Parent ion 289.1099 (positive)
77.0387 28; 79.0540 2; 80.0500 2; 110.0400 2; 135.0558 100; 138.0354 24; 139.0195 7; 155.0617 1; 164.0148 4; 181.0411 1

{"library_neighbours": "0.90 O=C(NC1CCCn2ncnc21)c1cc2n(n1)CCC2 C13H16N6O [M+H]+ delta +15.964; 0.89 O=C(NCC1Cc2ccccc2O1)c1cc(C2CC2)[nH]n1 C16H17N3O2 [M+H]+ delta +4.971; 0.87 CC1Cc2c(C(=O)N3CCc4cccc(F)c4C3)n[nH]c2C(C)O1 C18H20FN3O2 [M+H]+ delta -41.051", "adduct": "[M+H]+", "formula": "C14H13FN4O2", "precursor_ion": "C14H14FN4O2+", "fragments": "138.0354 C7H5FNO+, 135.0558 C7H7N2O+, 77.0387 C6H5+", "groups": "amide, benzene ring, pyrazole, aryl fluoride", "smiles": "NC(=O)c1ccc(NC(=O)c2cc(C3CC3)[nH]n2)cc1F", "name": "N-(4-carbamoyl-3-fluorophenyl)-5-cyclopropyl-1H-pyrazole-3-carboxamide", "instrument": "Bruker timsTOF Pro 2", "collision_energy": "40 eV", "ccs": "170.6"}
